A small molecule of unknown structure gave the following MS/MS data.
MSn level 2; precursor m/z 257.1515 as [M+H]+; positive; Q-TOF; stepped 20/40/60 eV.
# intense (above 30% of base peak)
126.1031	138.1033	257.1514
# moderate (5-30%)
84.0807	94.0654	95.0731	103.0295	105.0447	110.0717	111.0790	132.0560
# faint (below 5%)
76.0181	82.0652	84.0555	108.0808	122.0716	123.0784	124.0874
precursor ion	C13H17N6+
fragments	138.1033 C7H12N3+, 132.0560 C7H6N3+, 126.1031 C6H12N3+
formula	C13H16N6
smiles	CC(C)c1nnc(CNc2ccc(C#N)cn2)n1C
